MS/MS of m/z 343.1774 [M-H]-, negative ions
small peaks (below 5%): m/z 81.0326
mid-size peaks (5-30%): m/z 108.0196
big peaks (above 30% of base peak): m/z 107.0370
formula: C18H24N4O3
groups: urea; benzene ring; pyrazole
smiles: CCCCOc1ccc(NC(=O)Nc2cnn(C3CCOC3)c2)cc1
instrument: Orbitrap ID-X
collision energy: NCE 60%
